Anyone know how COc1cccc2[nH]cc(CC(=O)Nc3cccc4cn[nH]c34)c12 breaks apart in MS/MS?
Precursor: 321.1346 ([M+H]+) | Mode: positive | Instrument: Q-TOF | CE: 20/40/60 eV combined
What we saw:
321.135:58
188.071:3
162.092:3
160.076:100
160.051:32
145.053:5
134.072:89
133.064:4
133.040:3
132.081:11
132.056:6
130.065:45
117.058:7
117.046:7
107.061:8
105.045:5
103.055:8
90.034:3
80.050:4
77.039:3
Ion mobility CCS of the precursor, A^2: 182.6
